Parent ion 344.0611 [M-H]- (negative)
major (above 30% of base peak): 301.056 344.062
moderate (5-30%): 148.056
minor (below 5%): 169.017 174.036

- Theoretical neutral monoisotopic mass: 345.0680
- Candidate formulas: C10H12F5N5OS (+0.3 ppm), C17H13ClFN3O2 (+1.0 ppm), C11H17F2NO7S (-2.9 ppm), C9H11F4N5O5 (-3.6 ppm), C12H16ClN5O3S (+6.2 ppm); 90 CHNOPSFCl formulas within 10 ppm
- Molecular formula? C17H13ClFN3O2
- Which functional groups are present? amide; benzene ring; indole; aryl fluoride; aryl chloride
- Deduced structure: NC(=O)c1cc(NC(=O)Cc2c[nH]c3cc(F)ccc23)ccc1Cl
- MS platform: Bruker timsTOF Pro 2
- Which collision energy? 20 eV
- Collision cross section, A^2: 175.4
